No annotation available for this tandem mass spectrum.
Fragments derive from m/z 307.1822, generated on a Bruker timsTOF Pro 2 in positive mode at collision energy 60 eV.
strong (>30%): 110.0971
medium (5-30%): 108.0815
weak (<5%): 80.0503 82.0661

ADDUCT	[M+H]+
NEUTRAL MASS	306.1744
PRECURSOR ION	C17H24FN2O2+
FRAGMENTS	110.0971 C7H12N+; 82.0661 C5H8N+
FORMULA	C17H23FN2O2
RDBE	7
GROUPS	amide; tertiary amine; benzene ring; pyrrolidine; aryl fluoride
SMILES	CC(C)Oc1ccc(NC(=O)C23CCCN2CCC3)c(F)c1
